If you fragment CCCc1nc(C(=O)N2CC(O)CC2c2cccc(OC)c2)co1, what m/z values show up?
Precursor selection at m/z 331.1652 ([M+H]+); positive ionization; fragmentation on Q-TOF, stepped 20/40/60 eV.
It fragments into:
mz 110.0610 abund 16 "C6H8NO+" | mz 115.0555 abund 6 "C9H7+" | mz 116.0628 abund 10 "C9H8+" | mz 127.0552 abund 18 "C10H7+" | mz 129.0705 abund 4 "C10H9+"
mz 138.0559 abund 69 "C7H8NO2+" | mz 144.0579 abund 63 "C10H8O+" | mz 155.0821 abund 23 "C7H11N2O2+" | mz 156.0664 abund 5 | mz 159.0812 abund 100 "C11H11O+"
mz 179.0835 abund 3 "C9H11N2O2+" | mz 197.0928 abund 32 "C9H13N2O3+" | mz 313.1545 abund 10 "C18H21N2O3+"
Ion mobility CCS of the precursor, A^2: 259.3
